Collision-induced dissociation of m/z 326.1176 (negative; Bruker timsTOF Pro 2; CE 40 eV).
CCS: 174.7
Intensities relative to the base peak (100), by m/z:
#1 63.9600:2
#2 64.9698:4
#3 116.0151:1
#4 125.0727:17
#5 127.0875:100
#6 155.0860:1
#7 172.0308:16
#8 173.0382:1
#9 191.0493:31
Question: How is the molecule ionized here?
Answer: [M-H]-
Question: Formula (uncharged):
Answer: C14H21N3O4S
Question: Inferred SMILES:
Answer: CN1CC(NS(=O)(=O)N2CCCC2c2ccco2)CCC1=O
